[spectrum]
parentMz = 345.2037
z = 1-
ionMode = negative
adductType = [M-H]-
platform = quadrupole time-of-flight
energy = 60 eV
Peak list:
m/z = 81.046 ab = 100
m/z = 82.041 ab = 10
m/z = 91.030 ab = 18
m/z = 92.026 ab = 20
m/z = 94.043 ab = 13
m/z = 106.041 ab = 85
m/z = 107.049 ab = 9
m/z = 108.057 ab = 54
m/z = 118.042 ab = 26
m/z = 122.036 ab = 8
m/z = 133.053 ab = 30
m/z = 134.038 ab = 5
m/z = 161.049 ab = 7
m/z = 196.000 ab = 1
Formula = C17H26N6O2
Fragments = 133.053 C6H5N4-, 118.042 C6H4N3-, 108.057 C5H6N3-, 106.041 C5H4N3-, 92.026 C4H2N3-, 91.030 C5H3N2-, 82.041 C3H4N3-, 81.046 C4H5N2-
Smiles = CCC(CC)n1nc(C)cc1C(=O)N1CC(OC)CC1c1ncn[nH]1
